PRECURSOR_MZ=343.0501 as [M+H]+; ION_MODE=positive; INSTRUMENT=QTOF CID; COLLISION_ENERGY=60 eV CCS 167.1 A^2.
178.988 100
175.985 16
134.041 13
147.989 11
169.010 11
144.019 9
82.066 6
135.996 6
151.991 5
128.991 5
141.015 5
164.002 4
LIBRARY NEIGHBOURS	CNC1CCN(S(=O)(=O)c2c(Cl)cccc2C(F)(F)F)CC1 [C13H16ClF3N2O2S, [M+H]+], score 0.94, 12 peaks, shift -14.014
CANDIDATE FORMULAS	C11H19Cl2F3O2S (-2.0 ppm), C12H14ClF3N2O2S (+3.4 ppm), C10H13F6O4P (-8.0 ppm), C13H20Cl2O4S (-9.1 ppm); 128 CHNOPSFCl formulas within 10 ppm
FORMULA	C12H14ClF3N2O2S
FRAGMENTS	82.066 C5H8N+
RDBE	5
SMILES	NC1CCN(S(=O)(=O)c2c(Cl)cccc2C(F)(F)F)CC1
